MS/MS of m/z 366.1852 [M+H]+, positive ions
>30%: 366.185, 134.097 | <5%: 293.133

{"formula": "C18H27N3O3S", "fragments": "293.133 C15H21N2O2S+, 134.097 C9H12N+", "groups": "amide; tertiary amine; sulfonamide; benzene ring; piperidine", "smiles": "c1cccc(C(C(=O)N2CCCC(N3CCCS3(=O)=O)C2)N(C)C)c1", "instrument": "Bruker timsTOF Pro 2", "collision_energy": "20 eV", "ccs": "180.6"}
